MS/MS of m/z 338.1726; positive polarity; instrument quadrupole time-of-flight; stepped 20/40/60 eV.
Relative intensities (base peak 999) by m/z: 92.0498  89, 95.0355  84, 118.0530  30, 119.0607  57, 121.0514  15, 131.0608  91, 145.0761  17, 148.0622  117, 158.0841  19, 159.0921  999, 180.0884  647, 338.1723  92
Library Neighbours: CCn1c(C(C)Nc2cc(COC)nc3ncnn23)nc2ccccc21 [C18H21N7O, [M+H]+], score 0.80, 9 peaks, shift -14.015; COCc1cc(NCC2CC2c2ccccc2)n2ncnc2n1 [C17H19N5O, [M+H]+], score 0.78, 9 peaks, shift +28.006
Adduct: [M+H]+
Formula: C17H19N7O
Name: N-[1-(1H-1,3-benzodiazol-2-yl)propyl]-5-(methoxymethyl)-[1,2,4]triazolo[1,5-a]pyrimidin-7-amine
Smiles: CCC(Nc1cc(COC)nc2ncnn12)c1nc2ccccc2[nH]1
